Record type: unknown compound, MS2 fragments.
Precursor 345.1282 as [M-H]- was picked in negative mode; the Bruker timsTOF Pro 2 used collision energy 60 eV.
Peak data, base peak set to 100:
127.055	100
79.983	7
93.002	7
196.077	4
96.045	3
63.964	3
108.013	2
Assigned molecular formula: C18H22N2O3S
What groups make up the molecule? amide; sulfonamide; benzene ring; piperidine
Proposed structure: CCS(=O)(=O)N1CCC(NC(=O)c2cccc3ccccc23)CC1
